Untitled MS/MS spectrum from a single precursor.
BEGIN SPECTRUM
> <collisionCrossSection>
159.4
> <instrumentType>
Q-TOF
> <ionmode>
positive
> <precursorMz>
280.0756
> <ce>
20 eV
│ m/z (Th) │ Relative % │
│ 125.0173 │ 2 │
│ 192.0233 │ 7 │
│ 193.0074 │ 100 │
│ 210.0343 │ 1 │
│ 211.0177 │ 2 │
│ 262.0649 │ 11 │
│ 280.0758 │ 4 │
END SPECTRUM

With [M+H]+ as the ion type, we get M = 280.0756 - 1.0073 = 279.0683.
How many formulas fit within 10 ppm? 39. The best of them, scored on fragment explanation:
C12H13N3O3S +2.0 ppm, 100%
C11H15ClFNO4 +3.4 ppm, 100%
C7H14ClN7OS +5.1 ppm, 100%
Both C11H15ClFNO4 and C12H13N3O3S rationalize the MS/MS pattern to the same extent, and the correct formula is C12H13N3O3S (+2.0 ppm, RDBE 8).
Top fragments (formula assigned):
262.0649 C12H12N3O2S+, loss of water (H2O)
193.0074 C8H5N2O2S+, loss of C4H9NO
192.0233 C8H6N3OS+, loss of C4H8O2
Result: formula C12H13N3O3S, SMILES C=CC(CO)NC(=O)c1cnc2sc(C)cn2c1=O
